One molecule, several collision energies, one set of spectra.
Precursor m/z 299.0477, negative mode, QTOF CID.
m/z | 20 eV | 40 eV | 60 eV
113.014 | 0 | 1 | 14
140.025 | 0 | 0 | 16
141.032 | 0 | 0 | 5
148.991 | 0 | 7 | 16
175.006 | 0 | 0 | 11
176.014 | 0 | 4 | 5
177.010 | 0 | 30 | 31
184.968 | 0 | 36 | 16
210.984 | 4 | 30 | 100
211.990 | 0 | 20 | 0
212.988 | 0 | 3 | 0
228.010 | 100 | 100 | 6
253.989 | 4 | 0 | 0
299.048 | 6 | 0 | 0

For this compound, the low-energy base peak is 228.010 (C9H8Cl2N3-) and the high-energy base peak is 210.984 (C9H5Cl2N2-).
adduct	[M-H]-
fragments	228.010 C9H8Cl2N3-, 210.984 C9H5Cl2N2-, 184.968 C7H3Cl2N2-, 175.006 C9H4ClN2-, 148.991 C7H2ClN2-, 113.014 C7HN2-
formula	C12H14Cl2N4O
smiles	CCNC(=O)NC(C)c1nc2cc(Cl)c(Cl)cc2[nH]1
